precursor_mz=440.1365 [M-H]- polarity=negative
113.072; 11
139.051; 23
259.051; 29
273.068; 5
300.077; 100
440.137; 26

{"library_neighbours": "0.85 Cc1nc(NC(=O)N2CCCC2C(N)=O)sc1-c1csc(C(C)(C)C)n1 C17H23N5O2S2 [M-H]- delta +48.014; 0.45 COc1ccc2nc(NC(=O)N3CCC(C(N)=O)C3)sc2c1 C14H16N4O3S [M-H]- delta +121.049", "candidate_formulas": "C16H29ClFN5O2S2 (+0.6 ppm), C16H28F5NO3S2 (+1.6 ppm), C19H22F3N5O2S (-1.9 ppm); 108 CHNOPSFCl formulas within 5 ppm", "formula": "C19H22F3N5O2S", "class": "Carboxylic acids and derivatives / Amino acids, peptides, and analogues", "groups": "amide; urea; pyridine; pyrrolidine; thiazole; trifluoromethyl", "smiles": "Cc1nc(NC(=O)N2CCCC2C(N)=O)sc1-c1ccnc(C(C)(C)C(F)(F)F)c1", "name": "alpelisib", "instrument": "Orbitrap ID-X", "collision_energy": "30% (normalized)"}
